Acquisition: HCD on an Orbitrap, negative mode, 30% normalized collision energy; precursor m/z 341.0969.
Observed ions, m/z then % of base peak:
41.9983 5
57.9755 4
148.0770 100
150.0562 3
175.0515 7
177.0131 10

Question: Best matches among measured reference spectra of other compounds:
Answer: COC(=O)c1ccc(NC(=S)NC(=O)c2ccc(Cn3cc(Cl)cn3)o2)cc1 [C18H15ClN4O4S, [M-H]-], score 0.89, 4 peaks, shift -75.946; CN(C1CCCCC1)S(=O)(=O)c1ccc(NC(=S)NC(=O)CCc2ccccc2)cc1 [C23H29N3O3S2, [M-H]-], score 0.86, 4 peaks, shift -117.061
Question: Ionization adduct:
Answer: [M-H]-
Question: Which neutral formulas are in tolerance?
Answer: C18H18N2O3S (+1.1 ppm), C23H15FO2 (-4.2 ppm), C13H18F4N2O2S (+4.9 ppm); 44 CHNOPSFCl formulas within 5 ppm
Question: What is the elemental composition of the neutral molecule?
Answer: C18H18N2O3S
Question: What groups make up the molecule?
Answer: ester; amide; methoxy; aniline nitrogen; benzene ring
Question: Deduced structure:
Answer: COC(=O)c1ccccc1NC(=S)NC(=O)CCc1ccccc1
